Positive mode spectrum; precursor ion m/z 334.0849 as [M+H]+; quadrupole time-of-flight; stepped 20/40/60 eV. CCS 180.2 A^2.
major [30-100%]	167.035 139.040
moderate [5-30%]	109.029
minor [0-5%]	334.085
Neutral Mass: 333.0768
Precursor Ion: C17H17ClNO4+
Fragments: 167.035 C8H7O4+; 139.040 C7H7O3+; 109.029 C6H5O2+
Formula: C17H16ClNO4
Groups: amide, benzene ring, aryl chloride
Smiles: Cc1occc(=O)c1OCC(=O)N1CC(c2cccc(Cl)c2)C1
